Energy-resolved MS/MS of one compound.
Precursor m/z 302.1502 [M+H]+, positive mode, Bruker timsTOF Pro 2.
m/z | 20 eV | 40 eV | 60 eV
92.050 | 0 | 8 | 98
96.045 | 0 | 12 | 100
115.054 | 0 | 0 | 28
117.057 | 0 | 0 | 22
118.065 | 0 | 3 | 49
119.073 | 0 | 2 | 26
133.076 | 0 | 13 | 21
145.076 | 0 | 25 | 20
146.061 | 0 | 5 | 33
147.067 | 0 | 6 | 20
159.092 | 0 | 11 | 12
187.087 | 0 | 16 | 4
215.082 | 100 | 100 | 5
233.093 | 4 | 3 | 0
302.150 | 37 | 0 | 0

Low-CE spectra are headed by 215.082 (C12H11N2O2+); high-CE spectra are headed by 96.045 (C5H6NO+).
{"fragments": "215.082 C12H11N2O2+; 187.087 C11H11N2O+; 159.092 C10H11N2+; 147.067 C9H9NO+; 146.061 C9H8NO+; 145.076 C9H9N2+; 133.076 C8H9N2+; 119.073 C8H9N+", "formula": "C16H19N3O3", "smiles": "N#CCCCC(=O)Nc1cccc(C(=O)N2CCOCC2)c1"}
